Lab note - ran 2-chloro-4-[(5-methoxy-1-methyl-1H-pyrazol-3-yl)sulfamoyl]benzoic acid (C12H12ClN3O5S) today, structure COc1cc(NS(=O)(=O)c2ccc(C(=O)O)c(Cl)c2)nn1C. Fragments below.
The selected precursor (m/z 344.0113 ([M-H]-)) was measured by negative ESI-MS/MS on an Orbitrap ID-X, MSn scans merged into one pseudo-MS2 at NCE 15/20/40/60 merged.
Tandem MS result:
+++ (above 30% of base peak) | 249.0211, 264.0443 [C11H10N3O3S-], 65.9984, 300.0212 [C11H11ClN3O3S-], 284.9980
++ (5-30%) | 75.0240 [C6H3-], 114.0349, 170.0358, 270.0108 [C10H9ClN3O2S-], 174.9624 [C6H4ClO2S-], 138.9858 [C6H3O2S-], 111.0007 [C6H4Cl-], 344.0110 [C12H11ClN3O5S-], 94.9961, 128.0379, 142.0297
